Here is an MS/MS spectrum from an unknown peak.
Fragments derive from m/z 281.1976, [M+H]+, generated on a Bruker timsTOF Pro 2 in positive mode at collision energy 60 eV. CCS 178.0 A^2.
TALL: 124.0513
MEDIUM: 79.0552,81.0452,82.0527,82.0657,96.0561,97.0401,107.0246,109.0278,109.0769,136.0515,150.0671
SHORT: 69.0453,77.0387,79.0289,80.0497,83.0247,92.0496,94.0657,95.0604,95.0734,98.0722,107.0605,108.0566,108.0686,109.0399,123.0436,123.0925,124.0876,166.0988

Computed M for [M+H]+: 281.1976 - 1.0073 = 280.1903
A 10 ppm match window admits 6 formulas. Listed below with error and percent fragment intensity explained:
C14H24N4O2 +1.4 ppm, 100%
C11H25FN4O3 -2.7 ppm, 1%
C9H25ClN8 +4.5 ppm, 57%
Anyone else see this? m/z 83.0247 fits C3H3N2O+ from C14H24N4O2 but nothing from C9H25ClN8.
Of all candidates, C14H24N4O2 explains the product ions best (+1.4 ppm, RDBE 5).
With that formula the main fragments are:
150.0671 C7H8N3O+, loss of C7H17NO
136.0515 C6H6N3O+, loss of C8H19NO
124.0513 C5H6N3O+, loss of C9H19NO
109.0769 C6H9N2+, loss of C8H16N2O2
107.0246 C5H3N2O+, loss of C9H22N2O
97.0401 C4H5N2O+, loss of C10H20N2O
96.0561 C4H6N3+, loss of C10H19NO2
82.0527 C4H6N2+, loss of C10H19N2O2
81.0452 C4H5N2+, loss of C10H20N2O2
Fragments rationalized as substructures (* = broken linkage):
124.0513 *C(=O)Nc1cn(C)nc1*
96.0561 *Nc1cn(C)nc1*
82.0527 *c1cn(C)nc1*
81.0452 *c1cn(C)nc1*
Matched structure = 3-[3-(2-hydroxyethyl)cyclobutyl]-1-[1-methyl-3-(propan-2-yl)-1H-pyrazol-4-yl]urea, C14H24N4O2, CC(C)c1nn(C)cc1NC(=O)NC1CC(CCO)C1
